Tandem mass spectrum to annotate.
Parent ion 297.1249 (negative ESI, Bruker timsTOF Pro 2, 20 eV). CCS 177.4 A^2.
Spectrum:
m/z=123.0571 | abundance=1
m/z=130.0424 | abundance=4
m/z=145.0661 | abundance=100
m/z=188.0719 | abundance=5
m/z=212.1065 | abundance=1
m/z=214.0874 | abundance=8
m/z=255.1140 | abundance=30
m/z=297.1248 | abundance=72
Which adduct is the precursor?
[M-H]-
Which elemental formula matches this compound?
C17H18N2O3
Contained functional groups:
amide, benzene ring, furan
Q: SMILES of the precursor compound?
CCc1ccc2occ(C(=O)NCc3oc(C)nc3C)c2c1
Name:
N-[(2,4-dimethyl-1,3-oxazol-5-yl)methyl]-5-ethyl-1-benzofuran-3-carboxamide
